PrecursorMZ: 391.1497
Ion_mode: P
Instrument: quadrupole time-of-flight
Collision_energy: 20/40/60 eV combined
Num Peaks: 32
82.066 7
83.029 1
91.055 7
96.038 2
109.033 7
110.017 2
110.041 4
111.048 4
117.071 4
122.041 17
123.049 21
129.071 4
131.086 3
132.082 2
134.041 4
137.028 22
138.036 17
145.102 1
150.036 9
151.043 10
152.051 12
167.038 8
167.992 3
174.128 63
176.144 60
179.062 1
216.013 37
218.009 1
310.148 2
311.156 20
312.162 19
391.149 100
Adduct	[M+H]+
Formula	C20H23FN2O3S
Smiles	CS(=O)(=O)Nc1ccc(F)cc1C(=O)N1CCC(Cc2ccccc2)CC1
